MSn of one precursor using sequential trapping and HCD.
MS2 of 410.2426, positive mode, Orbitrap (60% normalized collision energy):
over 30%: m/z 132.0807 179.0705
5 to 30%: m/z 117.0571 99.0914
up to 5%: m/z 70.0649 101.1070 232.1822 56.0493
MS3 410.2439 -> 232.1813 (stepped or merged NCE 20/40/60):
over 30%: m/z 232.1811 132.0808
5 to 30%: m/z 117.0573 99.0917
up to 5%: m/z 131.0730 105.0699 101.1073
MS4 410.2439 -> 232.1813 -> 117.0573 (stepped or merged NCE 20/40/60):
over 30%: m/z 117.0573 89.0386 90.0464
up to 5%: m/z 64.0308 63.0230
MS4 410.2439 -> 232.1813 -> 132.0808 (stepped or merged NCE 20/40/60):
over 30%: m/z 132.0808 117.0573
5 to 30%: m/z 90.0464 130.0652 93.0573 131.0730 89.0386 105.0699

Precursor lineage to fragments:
C24H32N3O3+ -(C10H10O3)-> C14H22N3+ -(C6H15N2)-> C8H7N+
C24H32N3O3+ -(C10H10O3)-> C14H22N3+ -(C5H12N2)-> C9H10N+
Question: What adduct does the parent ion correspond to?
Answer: [M+H]+
Question: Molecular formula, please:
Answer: C24H31N3O3
Question: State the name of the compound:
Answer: Onalespib
Question: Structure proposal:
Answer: c1cc2c(cc1CN1CCN(C)CC1)CN(C(=O)c1cc(C(C)C)c(O)cc1O)C2
